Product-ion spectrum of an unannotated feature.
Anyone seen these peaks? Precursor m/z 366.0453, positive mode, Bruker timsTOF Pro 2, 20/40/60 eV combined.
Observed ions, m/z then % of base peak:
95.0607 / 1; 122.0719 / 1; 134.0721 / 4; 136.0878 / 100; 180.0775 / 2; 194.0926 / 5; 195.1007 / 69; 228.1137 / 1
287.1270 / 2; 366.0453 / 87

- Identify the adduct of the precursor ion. [M+H]+
- Determine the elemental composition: C15H16BrN3O3
- Resolved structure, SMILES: C(=O)(OC)C1CCc2nnc(COc3ccc(Br)cc3)n2C1
